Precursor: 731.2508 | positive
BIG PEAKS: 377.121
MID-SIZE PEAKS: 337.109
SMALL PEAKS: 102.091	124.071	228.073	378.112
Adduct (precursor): [2M+Na]+
Neutral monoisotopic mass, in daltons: 354.1304
State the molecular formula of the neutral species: C16H17F3N4O2
Propose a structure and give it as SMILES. O=C(NCC1CCCO1)Nc1cnn(-c2ccccc2)c1C(F)(F)F
Compound: 1-[(oxolan-2-yl)methyl]-3-[1-phenyl-5-(trifluoromethyl)-1H-pyrazol-4-yl]urea
Instrument: Bruker timsTOF Pro 2
CE: 60 eV
CCS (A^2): 262.6
